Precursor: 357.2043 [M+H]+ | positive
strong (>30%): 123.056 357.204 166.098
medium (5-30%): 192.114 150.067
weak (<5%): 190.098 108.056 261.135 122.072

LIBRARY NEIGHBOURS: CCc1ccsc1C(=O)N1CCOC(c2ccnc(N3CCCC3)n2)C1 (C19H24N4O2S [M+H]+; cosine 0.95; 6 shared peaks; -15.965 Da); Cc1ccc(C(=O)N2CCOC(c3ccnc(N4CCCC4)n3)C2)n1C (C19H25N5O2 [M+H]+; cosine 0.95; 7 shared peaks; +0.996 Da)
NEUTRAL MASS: 356.1961
FORMULA: C18H24N6O2
FRAGMENTS: 192.114 C10H14N3O+, 190.098 C10H12N3O+, 166.098 C8H12N3O+, 150.067 C7H8N3O+, 123.056 C6H7N2O+
SMILES: N1(C(=O)c2cn(C)nc2C)CCOC(c2ccnc(N3CCCC3)n2)C1
INSTRUMENT: Bruker timsTOF Pro 2
COLLISION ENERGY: 20/40/60 eV combined
CCS: 187.0
